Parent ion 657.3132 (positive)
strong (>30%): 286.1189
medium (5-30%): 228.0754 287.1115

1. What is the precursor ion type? [2M+H]+
2. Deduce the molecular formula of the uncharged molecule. C17H20N4O3
3. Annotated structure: c12ccccc1C(C(=O)Nc1ccn(CCOC)n1)CN(C)C2=O
4. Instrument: Bruker timsTOF Pro 2
5. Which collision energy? 60 eV
6. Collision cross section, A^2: 228.0
